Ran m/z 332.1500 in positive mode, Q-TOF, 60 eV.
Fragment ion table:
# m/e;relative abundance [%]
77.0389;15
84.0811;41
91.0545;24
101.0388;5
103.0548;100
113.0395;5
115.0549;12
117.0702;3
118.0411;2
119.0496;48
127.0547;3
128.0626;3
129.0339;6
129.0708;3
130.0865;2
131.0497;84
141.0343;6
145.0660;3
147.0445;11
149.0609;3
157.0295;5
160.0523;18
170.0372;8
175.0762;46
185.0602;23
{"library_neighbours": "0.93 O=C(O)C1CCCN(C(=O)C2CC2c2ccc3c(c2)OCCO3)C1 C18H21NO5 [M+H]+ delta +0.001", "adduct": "[M+H]+", "neutral_mass": "331.1420", "formula": "C18H21NO5", "diagnostic_ions": "91.0545 = benzyl/tropylium; 84.0811 = tetrahydropyridinium (piperidine type); 77.0389 = phenyl", "smiles": "O=C(O)C1CCCCN1C(=O)C1CC1c1ccc2c(c1)OCCO2"}
